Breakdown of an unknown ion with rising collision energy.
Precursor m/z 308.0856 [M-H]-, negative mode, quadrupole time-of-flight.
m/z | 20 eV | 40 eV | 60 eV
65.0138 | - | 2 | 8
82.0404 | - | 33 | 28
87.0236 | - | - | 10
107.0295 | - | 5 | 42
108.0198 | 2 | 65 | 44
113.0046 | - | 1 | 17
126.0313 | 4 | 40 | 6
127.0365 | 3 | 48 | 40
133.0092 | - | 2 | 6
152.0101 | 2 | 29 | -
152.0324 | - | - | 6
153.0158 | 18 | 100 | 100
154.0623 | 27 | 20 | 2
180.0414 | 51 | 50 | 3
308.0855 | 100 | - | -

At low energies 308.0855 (C14H12F2N3O3-) dominates the spectrum; 153.0158 (C8H3F2O-) does so at high energies.
FRAGMENTS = 180.0414 C7H6N3O3-, 154.0623 C6H8N3O2-, 153.0158 C8H3F2O-, 152.0101 C5H2N3O3-, 127.0365 C7H5F2-, 126.0313 C4H4N3O2-, 108.0198 C4H2N3O-, 107.0295 C7H4F-
FORMULA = C14H13F2N3O3
SMILES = CCOC(=O)c1cc(NC(=O)Cc2ccc(F)c(F)c2)[nH]n1
